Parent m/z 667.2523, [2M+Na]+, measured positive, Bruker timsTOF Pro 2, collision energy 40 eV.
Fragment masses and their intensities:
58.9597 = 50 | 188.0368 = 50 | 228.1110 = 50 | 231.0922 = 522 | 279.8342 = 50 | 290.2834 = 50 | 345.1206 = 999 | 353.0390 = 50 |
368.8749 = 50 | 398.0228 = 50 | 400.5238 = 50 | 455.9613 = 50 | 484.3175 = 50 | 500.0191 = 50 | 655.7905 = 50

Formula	C16H19FN2O4
Smiles	O=C(c1ccc(F)cc1)N1CCN(C2(C(=O)O)CCOC2)CC1
Name	3-[4-(4-fluorobenzoyl)piperazin-1-yl]oxolane-3-carboxylic acid
